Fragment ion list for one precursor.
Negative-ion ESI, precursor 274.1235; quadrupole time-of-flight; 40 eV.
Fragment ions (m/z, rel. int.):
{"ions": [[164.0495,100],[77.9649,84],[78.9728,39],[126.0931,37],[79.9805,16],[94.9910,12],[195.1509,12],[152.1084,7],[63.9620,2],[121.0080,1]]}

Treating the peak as [M-H]- leaves a neutral of 274.1235 + 1.0073 = 275.1308 Da.
Against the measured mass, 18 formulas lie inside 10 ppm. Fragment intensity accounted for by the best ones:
C11H21N3O3S +1.5 ppm, 100%
C7H20F2N5O2P -5.4 ppm, 51%
C13H22ClNO3 +7.1 ppm, 50%
C9H18FN7S -7.5 ppm, 51%
C12H22NO4P +7.7 ppm, 68%
The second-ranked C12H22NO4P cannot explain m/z 77.9649, whereas C11H21N3O3S assigns it as NO2S-.
Most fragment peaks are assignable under C11H21N3O3S, so it is kept (+1.5 ppm, RDBE 3).
Main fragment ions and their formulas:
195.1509 C11H19N2O-, loss of HNO2S
164.0495 C4H10N3O2S-, loss of C7H10O
152.1084 C9H14NO-, loss of C2H6N2O2S
126.0931 C7H12NO-, loss of C4H8N2O2S
94.9910 H3N2O2S-, loss of C11H17NO
79.9805 H2NO2S-, loss of C11H18N2O
78.9728 HNO2S-, loss of C11H19N2O
77.9649 NO2S-, loss of C11H20N2O
The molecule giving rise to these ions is NS(=O)(=O)N1CCN(C(=O)CC2CCCC2)CC1 (C11H21N3O3S).
